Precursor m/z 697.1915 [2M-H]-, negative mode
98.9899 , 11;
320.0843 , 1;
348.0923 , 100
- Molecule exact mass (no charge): 349.0997
- Predicted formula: C18H15N5OS
- Write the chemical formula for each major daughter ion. 348.0923 C18H14N5OS-
- Molecular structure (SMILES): c1(SCc2ccc(C(=O)Nc3cc(C#N)ccc3C)cc2)nnc[nH]1
- Which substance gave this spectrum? N-(5-cyano-2-methylphenyl)-4-[(4H-1,2,4-triazol-3-ylsulfanyl)methyl]benzamide
- Instrument: Bruker timsTOF Pro 2
- Energy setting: 40 eV
- CCS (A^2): 251.2
